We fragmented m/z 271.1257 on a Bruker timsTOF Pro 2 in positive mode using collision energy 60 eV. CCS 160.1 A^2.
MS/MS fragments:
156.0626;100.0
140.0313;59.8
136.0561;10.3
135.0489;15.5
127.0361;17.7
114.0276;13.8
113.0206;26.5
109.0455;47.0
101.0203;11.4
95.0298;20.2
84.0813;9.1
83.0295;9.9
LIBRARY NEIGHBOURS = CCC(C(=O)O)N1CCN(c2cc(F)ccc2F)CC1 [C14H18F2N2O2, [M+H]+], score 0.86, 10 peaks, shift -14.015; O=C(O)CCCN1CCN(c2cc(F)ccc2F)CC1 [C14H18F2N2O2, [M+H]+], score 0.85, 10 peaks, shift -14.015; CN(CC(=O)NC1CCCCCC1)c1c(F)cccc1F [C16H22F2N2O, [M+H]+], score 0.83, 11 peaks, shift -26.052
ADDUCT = [M+H]+
NEUTRAL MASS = 270.1180
CANDIDATE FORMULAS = C14H20FO2P (-0.3 ppm), C13H16F2N2O2 (+1.6 ppm), C8H14N8O3 (-1.7 ppm), C10H17F3N2O3 (-2.6 ppm), C10H23ClN2O2S (+5.7 ppm); 20 CHNOPSFCl formulas within 10 ppm
FORMULA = C13H16F2N2O2
PRECURSOR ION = C13H17F2N2O2+
FRAGMENTS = 156.0626 C8H8F2N+; 140.0313 C7H4F2N+; 136.0561 C8H7FN+; 127.0361 C7H5F2+; 114.0276 C6H4F2+; 113.0206 C6H3F2+; 84.0813 C5H10N+
GROUPS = carboxylic acid; tertiary amine; aniline nitrogen; benzene ring; piperazine; aryl fluoride
SMILES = CC(C(=O)O)N1CCN(c2cc(F)ccc2F)CC1
NAME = 2-[4-(2,5-difluorophenyl)piperazin-1-yl]propanoic acid
